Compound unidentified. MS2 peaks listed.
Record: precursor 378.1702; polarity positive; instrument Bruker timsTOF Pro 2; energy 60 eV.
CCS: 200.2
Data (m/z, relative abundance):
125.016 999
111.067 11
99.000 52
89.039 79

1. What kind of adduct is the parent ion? [M+H]+
2. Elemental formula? C18H24ClN5O2
3. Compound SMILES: CCC1CN(c2nnc(C(=O)NCc3ccc(Cl)cc3)n2CC)CCO1
4. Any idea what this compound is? N-[(4-chlorophenyl)methyl]-4-ethyl-5-(2-ethylmorpholin-4-yl)-4H-1,2,4-triazole-3-carboxamide
